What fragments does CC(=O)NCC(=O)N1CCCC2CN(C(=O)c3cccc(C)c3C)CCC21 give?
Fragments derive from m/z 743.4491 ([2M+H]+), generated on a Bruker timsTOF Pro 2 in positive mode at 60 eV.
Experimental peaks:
105.0710:9 = C8H9+
133.0649:100 = C9H9O+
141.1370:3 = C8H17N2+
273.1969:26 = C17H25N2O+
330.2177:6 = C19H28N3O2+
Collision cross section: 277.6
